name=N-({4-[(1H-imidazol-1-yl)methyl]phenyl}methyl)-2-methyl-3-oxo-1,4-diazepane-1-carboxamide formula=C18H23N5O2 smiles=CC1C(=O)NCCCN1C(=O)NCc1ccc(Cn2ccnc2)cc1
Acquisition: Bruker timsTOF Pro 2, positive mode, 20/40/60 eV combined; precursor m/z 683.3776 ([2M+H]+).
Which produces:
* m/z 91.055; height 8
* m/z 159.093; height 8
* m/z 171.093; height 100
* m/z 342.192; height 62
